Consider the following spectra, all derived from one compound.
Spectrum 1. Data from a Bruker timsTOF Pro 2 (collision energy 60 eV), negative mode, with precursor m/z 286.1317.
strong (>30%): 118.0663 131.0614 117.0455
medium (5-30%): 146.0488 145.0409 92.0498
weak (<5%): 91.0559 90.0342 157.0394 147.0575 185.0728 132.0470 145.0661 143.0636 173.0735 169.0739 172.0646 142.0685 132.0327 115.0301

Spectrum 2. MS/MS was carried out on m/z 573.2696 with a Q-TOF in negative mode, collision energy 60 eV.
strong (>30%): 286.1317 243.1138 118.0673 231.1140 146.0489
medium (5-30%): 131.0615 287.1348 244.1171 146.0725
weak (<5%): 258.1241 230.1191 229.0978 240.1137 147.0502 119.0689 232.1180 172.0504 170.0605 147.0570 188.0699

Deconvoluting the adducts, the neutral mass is 287.1390 from 286.1317 as [M-H]-, 287.1384 from 573.2696 as [2M-H]-.
{"formula": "C14H17N5O2", "fragments": "from the [M-H]- precursor, 118.0663 C8H8N-; 92.0498 C6H6N-; 91.0559 C7H7-; 90.0342 C6H4N-", "smiles": "CC1CCC(C(=O)Nc2cccc(Cc3nn[nH]n3)c2)O1", "name": "rac-(2R,5R)-5-methyl-N-{3-[(2H-1,2,3,4-tetrazol-5-yl)methyl]phenyl}oxolane-2-carboxamide"}
